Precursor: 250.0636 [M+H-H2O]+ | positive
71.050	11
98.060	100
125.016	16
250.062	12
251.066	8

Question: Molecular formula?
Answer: C13H14ClNO3
Question: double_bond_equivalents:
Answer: 7
Question: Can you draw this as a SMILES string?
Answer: O=C(Cc1cccc(Cl)c1)NC1CC(C(=O)O)C1
Question: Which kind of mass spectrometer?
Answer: Bruker timsTOF Pro 2
Question: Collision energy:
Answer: 20 eV
Question: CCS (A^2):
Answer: 156.9
